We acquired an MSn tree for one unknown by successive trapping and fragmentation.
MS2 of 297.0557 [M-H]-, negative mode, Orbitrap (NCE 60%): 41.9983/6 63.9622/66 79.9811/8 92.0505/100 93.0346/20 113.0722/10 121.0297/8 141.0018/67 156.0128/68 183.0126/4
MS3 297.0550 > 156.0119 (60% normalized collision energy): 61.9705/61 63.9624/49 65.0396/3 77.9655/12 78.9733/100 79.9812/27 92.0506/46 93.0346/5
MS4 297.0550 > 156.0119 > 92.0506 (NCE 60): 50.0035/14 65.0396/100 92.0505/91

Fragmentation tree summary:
C12H13N2O5S- -(C6H7NO3)-> C6H6NO2S-
formula: C12H14N2O5S
smiles: O=C(CNS(=O)(=O)c1ccc(C(=O)O)cc1)NC1CC1
